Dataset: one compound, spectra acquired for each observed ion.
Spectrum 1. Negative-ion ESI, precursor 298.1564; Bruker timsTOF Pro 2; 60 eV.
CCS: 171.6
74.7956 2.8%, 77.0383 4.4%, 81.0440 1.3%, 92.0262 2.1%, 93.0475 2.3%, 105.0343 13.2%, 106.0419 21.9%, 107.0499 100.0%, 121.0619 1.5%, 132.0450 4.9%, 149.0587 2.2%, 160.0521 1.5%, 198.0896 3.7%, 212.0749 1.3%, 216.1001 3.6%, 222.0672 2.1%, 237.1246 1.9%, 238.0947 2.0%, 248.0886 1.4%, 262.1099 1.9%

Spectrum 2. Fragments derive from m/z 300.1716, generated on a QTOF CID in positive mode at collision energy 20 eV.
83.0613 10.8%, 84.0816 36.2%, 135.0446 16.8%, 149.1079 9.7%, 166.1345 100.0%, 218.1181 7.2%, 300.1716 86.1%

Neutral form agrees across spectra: 299.1637 from 298.1564 as [M-H]-; 299.1643 from 300.1716 as [M+H]+.
{"formula": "C17H21N3O2", "fragments": "from the [M-H]- precursor, 198.0896 C13H12NO-, 132.0450 C8H6NO-, 107.0499 C7H7O-, 105.0343 C7H5O-, 77.0383 C6H5-", "smiles": "Cc1ccc(O)c(C(=O)N2CCCCC2c2ccnn2C)c1"}
